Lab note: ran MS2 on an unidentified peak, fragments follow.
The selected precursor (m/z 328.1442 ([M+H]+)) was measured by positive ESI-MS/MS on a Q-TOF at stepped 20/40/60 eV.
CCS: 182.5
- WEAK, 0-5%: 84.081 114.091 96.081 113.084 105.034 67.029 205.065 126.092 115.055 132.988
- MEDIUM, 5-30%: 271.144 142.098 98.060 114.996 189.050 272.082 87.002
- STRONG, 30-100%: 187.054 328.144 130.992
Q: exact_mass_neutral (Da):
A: 327.1365
Q: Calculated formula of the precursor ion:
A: C13H22N5O3S+
Q: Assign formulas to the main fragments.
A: 272.082 C9H14N5O3S+; 187.054 C7H11N2O2S+; 142.098 C6H12N3O+; 130.992 C3H3N2O2S+; 114.996 C3H3N2OS+; 87.002 C2H3N2S+
Q: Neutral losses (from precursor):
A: C4H8 (butene) to 272.082
Q: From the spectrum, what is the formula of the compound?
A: C13H21N5O3S
Q: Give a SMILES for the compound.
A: CCC(C)n1cnc(S(=O)(=O)Nc2noc(C(C)(C)C)n2)c1
